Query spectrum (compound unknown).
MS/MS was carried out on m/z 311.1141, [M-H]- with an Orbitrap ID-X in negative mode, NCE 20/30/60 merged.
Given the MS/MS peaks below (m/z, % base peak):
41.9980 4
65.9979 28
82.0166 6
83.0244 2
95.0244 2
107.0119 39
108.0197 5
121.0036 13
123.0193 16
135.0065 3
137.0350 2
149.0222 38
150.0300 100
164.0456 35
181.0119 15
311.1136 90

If [M-H]- is correct, the neutral compound is 311.1141 + 1.0073 = 312.1214 Da.
Considering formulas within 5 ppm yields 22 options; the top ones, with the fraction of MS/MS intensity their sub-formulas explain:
C11H17ClN8O 0.0 ppm, 29%
C10H17N8O2P +0.5 ppm, 95%
C11H16F4N4O2 +1.4 ppm, 47%
C9H13FN10O2 +2.2 ppm, 95%
C16H16N4O3 -2.8 ppm, 95%
Coverage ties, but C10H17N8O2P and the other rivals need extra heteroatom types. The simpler C16H16N4O3 is right (-2.8 ppm; RDBE 11).
Can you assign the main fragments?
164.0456 C7H6N3O2-, loss of C9H9NO
150.0300 C6H4N3O2-, loss of C10H11NO
149.0222 C6H3N3O2-, loss of C10H12NO
121.0036 C5HN2O2-, loss of C11H14N2O
108.0197 C4H2N3O-, loss of C12H13NO2
107.0119 C4HN3O-, loss of C12H14NO2
41.9980 CNO-, loss of C15H15N3O2; cyanate
Cleavage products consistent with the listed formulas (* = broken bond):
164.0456 *Cn1cnc2onc(C)c2c1=O
150.0300 *n1cnc2onc(C)c2c1=O
149.0222 *n1cnc2onc(C)c2c1=O
Solution: N-(4-ETHYLPHENYL)-2-{3-METHYL-4-OXO-4H,5H-[1,2]OXAZOLO[5,4-D]PYRIMIDIN-5-YL}ACETAMIDE (C16H16N4O3), SMILES CCc1ccc(NC(=O)Cn2cnc3onc(C)c3c2=O)cc1.
